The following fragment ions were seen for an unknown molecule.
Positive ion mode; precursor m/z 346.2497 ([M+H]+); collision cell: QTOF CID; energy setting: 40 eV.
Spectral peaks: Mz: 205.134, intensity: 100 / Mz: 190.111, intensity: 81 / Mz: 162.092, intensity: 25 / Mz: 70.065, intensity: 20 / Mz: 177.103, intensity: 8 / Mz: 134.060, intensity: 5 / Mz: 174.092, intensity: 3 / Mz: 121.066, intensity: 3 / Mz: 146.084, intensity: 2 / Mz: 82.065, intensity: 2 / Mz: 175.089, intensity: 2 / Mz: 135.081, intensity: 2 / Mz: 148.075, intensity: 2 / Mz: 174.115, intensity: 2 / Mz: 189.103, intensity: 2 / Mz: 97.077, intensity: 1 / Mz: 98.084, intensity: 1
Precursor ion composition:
C20H32N3O2+
Precursor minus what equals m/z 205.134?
C8H15NO
Determine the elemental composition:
C20H31N3O2
Connectivity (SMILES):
COc1ccccc1N1CCN(CCC(=O)NC2CCCCC2)CC1
